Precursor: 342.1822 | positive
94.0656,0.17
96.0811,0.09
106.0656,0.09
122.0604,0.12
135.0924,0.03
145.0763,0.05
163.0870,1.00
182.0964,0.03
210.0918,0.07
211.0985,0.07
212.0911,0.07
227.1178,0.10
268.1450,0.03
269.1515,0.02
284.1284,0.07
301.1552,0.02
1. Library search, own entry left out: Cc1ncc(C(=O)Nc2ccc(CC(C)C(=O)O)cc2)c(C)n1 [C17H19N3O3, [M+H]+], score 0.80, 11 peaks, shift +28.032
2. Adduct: [M+H]+
3. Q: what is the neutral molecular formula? C19H23N3O3
4. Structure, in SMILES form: Cc1ncc(C(=O)Nc2ccc(CC(C)C(=O)O)cc2)c(C(C)C)n1
5. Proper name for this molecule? 2-methyl-3-{4-[2-methyl-4-(propan-2-yl)pyrimidine-5-amido]phenyl}propanoic acid
6. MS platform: Bruker timsTOF Pro 2
7. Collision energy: 40 eV
8. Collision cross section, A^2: 177.9
